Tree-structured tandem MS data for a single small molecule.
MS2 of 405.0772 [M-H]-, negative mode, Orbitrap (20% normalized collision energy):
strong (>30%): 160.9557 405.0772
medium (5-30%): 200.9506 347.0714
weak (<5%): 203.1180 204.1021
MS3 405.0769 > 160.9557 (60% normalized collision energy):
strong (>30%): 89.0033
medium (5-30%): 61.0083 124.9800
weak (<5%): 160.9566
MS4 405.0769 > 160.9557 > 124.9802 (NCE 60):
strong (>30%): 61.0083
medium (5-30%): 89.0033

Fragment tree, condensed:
C20H19Cl2N2O3- -(C14H16N2O2)-> C6H3Cl2O- -(ClH)-> C6H2ClO-
What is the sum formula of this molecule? C20H20Cl2N2O3. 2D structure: O=C(COc1ccc(Cl)cc1Cl)Nc1ccc(C(=O)N2CCCCC2)cc1.
